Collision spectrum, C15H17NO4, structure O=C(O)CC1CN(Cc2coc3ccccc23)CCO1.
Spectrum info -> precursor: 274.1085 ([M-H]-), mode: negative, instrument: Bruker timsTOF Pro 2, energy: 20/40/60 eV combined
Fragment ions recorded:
117.0341 ... 3%
119.0495 ... 52%
147.0447 ... 100%
158.0607 ... 6%
186.0918 ... 9%
200.1061 ... 10%
230.1175 ... 6%
274.1095 ... 44%
